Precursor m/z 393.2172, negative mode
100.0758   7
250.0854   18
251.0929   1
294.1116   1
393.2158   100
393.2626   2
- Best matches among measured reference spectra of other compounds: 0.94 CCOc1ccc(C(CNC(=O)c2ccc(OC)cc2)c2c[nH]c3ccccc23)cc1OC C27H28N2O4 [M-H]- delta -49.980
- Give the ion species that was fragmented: [M-H]-
- Molecular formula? C24H30N2O3
- Predicted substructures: amide, methoxy, benzene ring, indole
- Structure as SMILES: c1c(C(CNC(=O)CC(C)C)c2c[nH]c3ccccc23)ccc(OCC)c1OC
- Which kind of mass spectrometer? Orbitrap ID-X
- CE: 20% (normalized)
